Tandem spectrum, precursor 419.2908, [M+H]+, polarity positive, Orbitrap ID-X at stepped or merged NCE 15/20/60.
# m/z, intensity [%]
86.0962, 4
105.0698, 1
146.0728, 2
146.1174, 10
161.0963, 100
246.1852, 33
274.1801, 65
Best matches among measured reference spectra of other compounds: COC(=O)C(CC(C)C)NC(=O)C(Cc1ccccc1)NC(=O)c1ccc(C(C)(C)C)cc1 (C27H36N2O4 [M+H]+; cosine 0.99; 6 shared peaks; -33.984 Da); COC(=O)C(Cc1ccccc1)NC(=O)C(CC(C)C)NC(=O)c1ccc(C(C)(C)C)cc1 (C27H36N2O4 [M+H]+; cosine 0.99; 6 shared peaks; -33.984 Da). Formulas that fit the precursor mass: C24H38N2O4 (+0.9 ppm), C22H43O5P (-3.1 ppm), C25H39FN2S (+4.1 ppm); 17 CHNOPSFCl formulas within 5 ppm. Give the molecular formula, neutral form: C24H38N2O4. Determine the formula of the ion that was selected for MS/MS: C24H39N2O4+. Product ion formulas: 274.1801 C17H24NO2+, 246.1852 C16H24NO+, 161.0963 C11H13O+, 146.1174 C7H16NO2+, 86.0962 C5H12N+. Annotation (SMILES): CC(C)CC(NC(=O)c1ccc(C(C)(C)C)cc1)C(=O)NC(CC(C)C)C(=O)OC.
